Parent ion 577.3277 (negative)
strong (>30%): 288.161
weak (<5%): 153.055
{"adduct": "[2M-H]-", "formula": "C17H23NO3", "smiles": "CC(c1ccccc1)N(C)C(=O)C1CCC(C(=O)O)CC1", "instrument": "Bruker timsTOF Pro 2", "collision_energy": "stepped 20/40/60 eV", "ccs": "251.2"}
